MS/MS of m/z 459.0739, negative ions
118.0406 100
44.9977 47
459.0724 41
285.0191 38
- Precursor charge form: [M-H]-
- Which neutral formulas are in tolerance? C21H15F3N4O3S (-1.1 ppm), C20H23Cl2F5S (-1.3 ppm), C21H27Cl2O3PS (+3.5 ppm), C21H20F4O3S2 (+4.7 ppm); 211 CHNOPSFCl formulas within 5 ppm
- Formula: C21H15F3N4O3S
- What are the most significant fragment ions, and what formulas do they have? 118.0406 C6H4N3-
- SMILES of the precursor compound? O=C(NCc1ccc(S(=O)(=O)c2cccc(C(F)(F)F)c2)cc1)c1cnc2[nH]ncc2c1
- MS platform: Orbitrap ID-X
- Which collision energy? 45% (normalized)
